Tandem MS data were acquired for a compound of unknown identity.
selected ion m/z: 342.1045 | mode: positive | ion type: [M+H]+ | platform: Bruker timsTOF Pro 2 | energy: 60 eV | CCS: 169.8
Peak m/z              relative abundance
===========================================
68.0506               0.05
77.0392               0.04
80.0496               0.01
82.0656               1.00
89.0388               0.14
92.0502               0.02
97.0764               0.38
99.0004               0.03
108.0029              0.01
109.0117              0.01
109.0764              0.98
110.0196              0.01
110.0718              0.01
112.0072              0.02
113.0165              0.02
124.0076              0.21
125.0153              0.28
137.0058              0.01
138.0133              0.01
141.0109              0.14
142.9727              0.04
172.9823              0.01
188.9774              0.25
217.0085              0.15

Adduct [M+H]+ -> M = 342.1045 - 1.0073 = 341.0972 Da
Of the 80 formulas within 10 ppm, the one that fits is C15H20ClN3O2S (+2.2 ppm, RDBE 7).
Top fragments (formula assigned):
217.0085 C9H10ClO2S+, loss of C6H11N3
188.9774 C7H6ClO2S+, loss of C8H15N3
125.0153 C7H6Cl+, loss of C8H15N3O2S; chlorobenzyl
124.0076 C7H5Cl+, loss of C8H16N3O2S
109.0764 C6H9N2+, loss of C9H12ClNO2S
97.0764 C5H9N2+, loss of C10H12ClNO2S
89.0388 C7H5+, loss of C8H16ClN3O2S
Which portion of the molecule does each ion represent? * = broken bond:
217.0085 *Cc1cc(Cl)cc(S(=O)(=O)CC)c1
125.0153 *Cc1cc(*)cc(Cl)c1
124.0076 *Cc1cc(*)cc(Cl)c1
109.0764 *Cc1c(C)n[nH]c1C
Record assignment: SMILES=CCS(=O)(=O)c1cc(Cl)cc(CNCc2c(C)n[nH]c2C)c1; formula=C15H20ClN3O2S
